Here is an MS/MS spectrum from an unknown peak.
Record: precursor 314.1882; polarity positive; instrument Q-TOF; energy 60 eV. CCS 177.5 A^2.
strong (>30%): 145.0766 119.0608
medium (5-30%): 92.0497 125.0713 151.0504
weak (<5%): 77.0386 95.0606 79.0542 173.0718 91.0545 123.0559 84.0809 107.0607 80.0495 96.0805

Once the [M+H]+ adduct is accounted for, M = 314.1882 - 1.0073 = 313.1809 Da.
Candidate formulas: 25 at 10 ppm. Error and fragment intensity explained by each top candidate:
C8H24FN9OS +0.2 ppm, 53%
C11H23N9S +3.9 ppm, 89%
C13H21F2N7 -5.5 ppm, 89%
C18H23N3O2 +6.1 ppm, 99%
C8H21F2N9O2 +7.3 ppm, 54%
The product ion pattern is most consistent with C18H23N3O2 (mass error +6.1 ppm, RDBE 9).
Major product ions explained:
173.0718 C10H9N2O+, loss of C8H15NO
145.0766 C9H9N2+, loss of C9H15NO2
119.0608 C7H7N2+, loss of C11H17NO2
92.0497 C6H6N+, loss of C12H18N2O2
79.0542 C6H7+, loss of C12H17N3O2
77.0386 C6H5+, loss of C12H19N3O2
Candidate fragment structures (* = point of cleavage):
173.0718 *C(=O)Cc1cn2cccc(C)c2n1
145.0766 *Cc1cn2cccc(C)c2n1
119.0608 *c1cn2cccc(*)c2n1
Here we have 1-{8-hydroxy-5-azaspiro[3.5]nonan-5-yl}-2-{8-methylimidazo[1,2-a]pyridin-2-yl}ethan-1-one, C18H23N3O2, whose SMILES is Cc1cccn2cc(CC(=O)N3CCC(O)CC34CCC4)nc12.
